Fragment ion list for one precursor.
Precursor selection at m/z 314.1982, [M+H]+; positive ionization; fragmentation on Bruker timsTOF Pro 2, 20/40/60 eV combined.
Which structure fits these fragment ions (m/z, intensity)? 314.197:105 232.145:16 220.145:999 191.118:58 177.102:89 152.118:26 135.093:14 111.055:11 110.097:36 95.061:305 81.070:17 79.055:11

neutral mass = 313.1903
precursor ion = C17H24N5O+
fragments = 220.145 C12H18N3O+; 177.102 C10H13N2O+; 95.061 C5H7N2+
formula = C17H23N5O
rdbe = 9
groups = tertiary amine, pyrrolidine, pyrazole
smiles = Cc1n[nH]cc1CN1CC2CCCC2(c2nnc(C3CC3)o2)C1
